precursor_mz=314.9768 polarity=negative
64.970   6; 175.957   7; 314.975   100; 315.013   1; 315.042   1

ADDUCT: [M-H]-
NEUTRAL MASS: 315.9840
FORMULA: C12H10Cl2N2O2S
FRAGMENTS: 64.970 HO2S-
GROUPS: sulfonamide; benzene ring; pyridine; aryl chloride
SMILES: O=S(=O)(NCc1ccc(Cl)cc1)c1ccc(Cl)nc1
NAME: 6-chloro-N-(4-chlorobenzyl)-3-pyridinesulfonamide
INSTRUMENT: Orbitrap ID-X
COLLISION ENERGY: 20% (normalized)
